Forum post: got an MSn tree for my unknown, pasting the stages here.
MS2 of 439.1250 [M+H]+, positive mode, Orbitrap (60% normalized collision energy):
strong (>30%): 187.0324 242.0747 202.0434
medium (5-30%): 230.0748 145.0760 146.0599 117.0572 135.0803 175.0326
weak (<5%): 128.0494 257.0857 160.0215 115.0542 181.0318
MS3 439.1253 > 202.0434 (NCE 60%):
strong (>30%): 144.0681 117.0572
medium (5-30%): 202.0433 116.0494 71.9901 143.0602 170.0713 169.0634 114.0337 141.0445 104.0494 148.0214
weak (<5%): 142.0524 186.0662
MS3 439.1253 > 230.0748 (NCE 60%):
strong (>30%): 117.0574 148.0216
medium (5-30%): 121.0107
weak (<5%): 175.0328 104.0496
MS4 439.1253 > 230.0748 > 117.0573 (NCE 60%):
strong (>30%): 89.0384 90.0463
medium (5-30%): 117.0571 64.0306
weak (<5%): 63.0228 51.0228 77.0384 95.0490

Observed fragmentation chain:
C22H23N4O2S2+ -(C12H15NO2S)-> C10H8N3S+
C22H23N4O2S2+ -(C10H11NO2S)-> C12H12N3S+
Candidate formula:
C22H22N4O2S2
Compound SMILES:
CCc1nn2c(CNS(=O)(=O)c3ccc4c(c3)CCC4)c(-c3ccccc3)nc2s1
Name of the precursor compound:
N-({2-ETHYL-6-PHENYLIMIDAZO[2,1-B][1,3,4]THIADIAZOL-5-YL}METHYL)-2,3-DIHYDRO-1H-INDENE-5-SULFONAMIDE
